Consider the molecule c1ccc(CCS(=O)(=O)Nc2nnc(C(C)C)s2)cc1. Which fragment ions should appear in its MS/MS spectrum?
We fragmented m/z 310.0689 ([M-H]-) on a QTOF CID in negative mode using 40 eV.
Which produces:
        Mass           RA          ion
     72.9869            6
    103.9693           31
    104.9770           28
    141.0364            4      C7H9OS-
    142.0448           34     C5H8N3S-
    209.0395          100
CCS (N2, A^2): 174.8
